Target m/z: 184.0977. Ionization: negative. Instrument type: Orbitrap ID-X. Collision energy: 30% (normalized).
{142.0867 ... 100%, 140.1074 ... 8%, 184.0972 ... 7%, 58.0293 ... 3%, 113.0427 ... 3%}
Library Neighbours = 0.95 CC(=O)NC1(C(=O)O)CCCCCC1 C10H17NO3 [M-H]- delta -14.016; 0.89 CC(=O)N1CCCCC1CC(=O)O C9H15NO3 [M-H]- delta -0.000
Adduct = [M-H]-
Formula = C9H15NO3
Precursor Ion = C9H14NO3-
Groups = carboxylic acid, amide
Smiles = OC(=O)C(NC(C)=O)C1CCCC1
